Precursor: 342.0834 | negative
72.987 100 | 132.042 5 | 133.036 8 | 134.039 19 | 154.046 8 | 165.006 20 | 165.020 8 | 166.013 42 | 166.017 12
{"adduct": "[M-H]-", "neutral_mass": "343.0903", "candidate_formulas": "C16H14FN5OS (+1.1 ppm), C13H15F2N5O2S (-2.3 ppm), C11H17N7O2S2 (+6.3 ppm), C8H13ClF3N9O (+6.7 ppm); 80 CHNOPSFCl formulas within 10 ppm", "formula": "C16H14FN5OS", "groups": "urea; benzene ring; pyridine; aryl fluoride", "name": "3-{5-[(4-fluorophenyl)methyl]-1,3,4-thiadiazol-2-yl}-1-[(pyridin-2-yl)methyl]urea", "smiles": "O=C(NCc1ccccn1)Nc1nnc(Cc2ccc(F)cc2)s1", "instrument": "Bruker timsTOF Pro 2", "collision_energy": "60 eV", "ccs": "187.4"}
